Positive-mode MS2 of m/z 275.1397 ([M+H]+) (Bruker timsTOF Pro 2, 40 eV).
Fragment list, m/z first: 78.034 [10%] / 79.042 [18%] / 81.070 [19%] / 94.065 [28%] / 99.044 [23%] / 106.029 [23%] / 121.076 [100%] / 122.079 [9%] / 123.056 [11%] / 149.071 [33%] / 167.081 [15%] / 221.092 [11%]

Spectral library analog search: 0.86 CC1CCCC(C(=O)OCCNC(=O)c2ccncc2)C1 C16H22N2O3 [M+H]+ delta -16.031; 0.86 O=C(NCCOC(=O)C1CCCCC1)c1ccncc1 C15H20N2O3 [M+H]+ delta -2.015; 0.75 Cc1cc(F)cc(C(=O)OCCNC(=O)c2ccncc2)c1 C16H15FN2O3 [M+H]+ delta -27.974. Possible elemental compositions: C8H18N8OS (0.0 ppm), C12H19FN2O4 (-1.7 ppm), C15H18N2O3 (+2.5 ppm), C14H23ClO3 (-4.2 ppm), C13H15FN6 (-6.6 ppm); 19 CHNOPSFCl formulas within 10 ppm. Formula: C15H18N2O3. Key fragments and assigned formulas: 149.071 C8H9N2O+, 121.076 C7H9N2+, 106.029 C6H4NO+, 99.044 C5H7O2+, 94.065 C6H8N+. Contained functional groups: ester, amide, pyridine. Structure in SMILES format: O=C(NCCOC(=O)C1CC=CCC1)c1ccncc1.
